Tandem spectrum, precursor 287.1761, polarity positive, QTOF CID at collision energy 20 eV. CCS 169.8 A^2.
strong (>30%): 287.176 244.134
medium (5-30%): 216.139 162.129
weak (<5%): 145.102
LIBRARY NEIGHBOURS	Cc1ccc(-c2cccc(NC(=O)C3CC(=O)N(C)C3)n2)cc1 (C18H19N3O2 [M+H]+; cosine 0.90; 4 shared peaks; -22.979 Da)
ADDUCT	[M+H]+
FORMULA	C17H22N2O2
FRAGMENTS	244.134 C15H18NO2+; 216.139 C14H18NO+; 162.129 C11H16N+
SMILES	CN1CC(C(=O)N2CCC(Cc3ccccc3)C2)CC1=O
